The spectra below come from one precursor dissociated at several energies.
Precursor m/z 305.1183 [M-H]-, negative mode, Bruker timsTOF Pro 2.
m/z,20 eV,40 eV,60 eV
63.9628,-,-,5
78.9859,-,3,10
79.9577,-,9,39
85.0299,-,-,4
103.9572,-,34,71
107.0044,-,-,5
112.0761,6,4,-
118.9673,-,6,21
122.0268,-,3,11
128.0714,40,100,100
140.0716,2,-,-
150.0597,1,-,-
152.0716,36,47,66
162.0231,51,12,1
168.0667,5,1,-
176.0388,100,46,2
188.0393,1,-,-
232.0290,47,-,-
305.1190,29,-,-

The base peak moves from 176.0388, C6H10NO3S-, at the lowest energy to 128.0714, C6H10NO2-, at the highest.
1. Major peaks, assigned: 232.0290 C8H10NO5S-; 176.0388 C6H10NO3S-; 162.0231 C5H8NO3S-; 152.0716 C8H10NO2-; 128.0714 C6H10NO2-; 122.0268 C3H8NO2S-; 118.9673 C2HNO3S-; 103.9572 C2O3S-
2. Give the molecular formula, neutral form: C12H22N2O5S
3. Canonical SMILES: CCN(CC)S(=O)(=O)CC(=O)N1CCC(C)(C(=O)O)C1
